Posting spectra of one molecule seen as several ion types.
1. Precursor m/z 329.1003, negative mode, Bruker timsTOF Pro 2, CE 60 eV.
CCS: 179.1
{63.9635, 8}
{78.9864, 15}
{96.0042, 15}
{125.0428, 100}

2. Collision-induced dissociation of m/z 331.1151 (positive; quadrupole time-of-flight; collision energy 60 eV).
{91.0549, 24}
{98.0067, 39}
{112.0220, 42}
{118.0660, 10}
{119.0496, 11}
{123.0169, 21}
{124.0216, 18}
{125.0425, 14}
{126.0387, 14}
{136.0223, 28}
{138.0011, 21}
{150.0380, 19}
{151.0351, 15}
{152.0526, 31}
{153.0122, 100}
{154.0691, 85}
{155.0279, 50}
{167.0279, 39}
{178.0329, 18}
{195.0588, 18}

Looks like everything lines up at 330.1076 from 329.1003 as [M-H]-, 330.1078 from 331.1151 as [M+H]+ neutral.
Q: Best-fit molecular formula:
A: C14H22N2O3S2
Q: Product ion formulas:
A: from the [M+H]+ precursor, 155.0279 C6H7N2OS+; 154.0691 C8H12NS+; 153.0122 C6H5N2OS+; 112.0220 C5H6NS+; 98.0067 C4H4NS+
Q: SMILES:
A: CC(C)(CNC(=O)c1scnc1C1CCCC1)S(C)(=O)=O
